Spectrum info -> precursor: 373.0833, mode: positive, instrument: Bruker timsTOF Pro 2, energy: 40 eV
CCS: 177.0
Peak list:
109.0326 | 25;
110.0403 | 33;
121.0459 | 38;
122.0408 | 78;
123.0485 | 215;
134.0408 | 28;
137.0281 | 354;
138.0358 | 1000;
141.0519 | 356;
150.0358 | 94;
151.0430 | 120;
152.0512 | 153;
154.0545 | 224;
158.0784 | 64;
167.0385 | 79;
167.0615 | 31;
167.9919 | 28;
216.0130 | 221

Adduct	[M+H]+
Formula	C16H15F3N2O3S
Name	N-[2-(2,5-difluorophenyl)ethyl]-5-fluoro-2-methanesulfonamidobenzamide
Smiles	CS(=O)(=O)Nc1ccc(F)cc1C(=O)NCCc1cc(F)ccc1F
